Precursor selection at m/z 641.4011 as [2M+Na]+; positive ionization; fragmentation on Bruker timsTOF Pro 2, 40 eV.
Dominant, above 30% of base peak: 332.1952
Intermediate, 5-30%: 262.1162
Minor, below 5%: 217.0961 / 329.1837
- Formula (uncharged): C16H27N3O3
- Write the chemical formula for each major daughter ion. 332.1952 C16H27N3NaO3+; 262.1162 C11H17N3NaO3+; 217.0961 C12H13N2O2+
- Moieties: urea; morpholine
- Annotated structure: CCC(CC)c1cc(CNC(=O)N2CCOCC2CC)on1
